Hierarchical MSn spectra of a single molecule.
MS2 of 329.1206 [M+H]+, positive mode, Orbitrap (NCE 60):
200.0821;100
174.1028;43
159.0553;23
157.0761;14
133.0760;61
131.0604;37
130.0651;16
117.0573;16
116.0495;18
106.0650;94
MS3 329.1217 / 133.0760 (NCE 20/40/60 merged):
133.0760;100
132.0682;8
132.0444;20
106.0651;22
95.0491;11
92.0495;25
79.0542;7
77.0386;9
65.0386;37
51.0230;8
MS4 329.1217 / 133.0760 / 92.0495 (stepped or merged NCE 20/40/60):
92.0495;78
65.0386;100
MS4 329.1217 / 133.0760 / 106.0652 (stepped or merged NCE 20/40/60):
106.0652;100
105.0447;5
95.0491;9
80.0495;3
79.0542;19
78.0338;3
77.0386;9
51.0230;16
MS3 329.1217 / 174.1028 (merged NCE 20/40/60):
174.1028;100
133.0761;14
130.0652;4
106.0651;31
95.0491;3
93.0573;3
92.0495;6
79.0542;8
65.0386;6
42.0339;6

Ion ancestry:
C17H15F2N4O+, minus C7H3F2NO gives C10H12N3+
What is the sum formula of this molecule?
C17H14F2N4O
SMILES:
Cc1cc(NC(=O)Nc2ccc(F)c(F)c2)n(-c2ccccc2)n1
